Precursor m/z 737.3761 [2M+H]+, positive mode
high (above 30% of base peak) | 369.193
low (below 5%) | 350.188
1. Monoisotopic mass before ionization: 368.1848
2. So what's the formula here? C20H24N4O3
3. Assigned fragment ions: 369.193 C20H25N4O3+
4. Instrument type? Bruker timsTOF Pro 2
5. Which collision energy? 40 eV
6. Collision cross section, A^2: 271.4
